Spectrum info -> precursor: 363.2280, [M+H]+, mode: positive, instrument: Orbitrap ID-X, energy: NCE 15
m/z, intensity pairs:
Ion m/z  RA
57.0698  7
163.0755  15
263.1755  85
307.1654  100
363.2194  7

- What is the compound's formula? C20H30N2O4
- PRECURSOR_FORMULA: C20H31N2O4+
- Identify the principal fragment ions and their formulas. 307.1654 C16H23N2O4+, 263.1755 C15H23N2O2+, 163.0755 C10H11O2+
- Characteristic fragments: 57.0698 = butyl cation
- What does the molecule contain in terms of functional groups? ester; methoxy; tertiary amine; carbamate; benzene ring; piperazine
- Report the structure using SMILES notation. COC(=O)Cc1ccc(CN2CCN(C(=O)OC(C)(C)C)C(C)C2)cc1
